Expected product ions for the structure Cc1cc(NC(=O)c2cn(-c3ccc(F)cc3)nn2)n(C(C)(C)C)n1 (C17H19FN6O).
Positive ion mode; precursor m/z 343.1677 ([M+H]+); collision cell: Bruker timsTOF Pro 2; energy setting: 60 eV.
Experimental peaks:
95.029 8 C6H4F+
97.045 4 C6H6F+
107.030 4
111.048 100
122.040 6
124.056 27
134.041 13
135.048 9
CCS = 187.1
